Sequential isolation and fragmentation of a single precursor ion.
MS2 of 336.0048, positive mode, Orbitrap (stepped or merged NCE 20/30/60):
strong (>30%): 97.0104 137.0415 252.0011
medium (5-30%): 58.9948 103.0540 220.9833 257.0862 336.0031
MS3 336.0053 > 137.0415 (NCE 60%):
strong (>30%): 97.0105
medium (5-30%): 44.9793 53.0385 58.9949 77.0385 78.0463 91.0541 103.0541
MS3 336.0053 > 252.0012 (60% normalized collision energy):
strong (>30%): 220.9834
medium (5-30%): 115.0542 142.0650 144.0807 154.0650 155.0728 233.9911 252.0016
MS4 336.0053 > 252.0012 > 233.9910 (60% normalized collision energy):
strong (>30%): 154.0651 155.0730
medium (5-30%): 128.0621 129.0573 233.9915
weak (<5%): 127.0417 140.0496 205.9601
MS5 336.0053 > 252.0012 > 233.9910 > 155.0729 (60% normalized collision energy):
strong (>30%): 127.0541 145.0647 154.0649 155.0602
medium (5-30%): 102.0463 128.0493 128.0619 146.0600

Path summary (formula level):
C15H15BrNOS+ -(C7H6BrNO)-> C8H9S+
C15H15BrNOS+ -(C4H4S)-> C11H11BrNO+ -(H2O)-> C11H9BrN+ -(Br)-> C11H9N+
- Adduct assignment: [M+H]+
- Formula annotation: C15H14BrNOS
- Annotation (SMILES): Brc1ccc2c(c1)C1OCCC1C(c1cccs1)N2
